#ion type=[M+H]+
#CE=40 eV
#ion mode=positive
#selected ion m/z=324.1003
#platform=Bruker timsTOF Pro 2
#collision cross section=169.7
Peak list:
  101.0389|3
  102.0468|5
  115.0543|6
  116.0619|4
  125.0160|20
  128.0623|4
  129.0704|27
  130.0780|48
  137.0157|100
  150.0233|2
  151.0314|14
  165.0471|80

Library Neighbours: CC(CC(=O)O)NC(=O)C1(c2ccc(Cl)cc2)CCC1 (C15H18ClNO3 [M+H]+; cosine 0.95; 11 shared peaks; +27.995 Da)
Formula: C16H18ClNO4
Fragments: 165.0471 C10H10Cl+; 137.0157 C8H6Cl+; 130.0780 C10H10+; 129.0704 C10H9+; 125.0160 C7H6Cl+
Smiles: O=C(O)C1CN(C(=O)C2(c3ccc(Cl)cc3)CCC2)CCO1
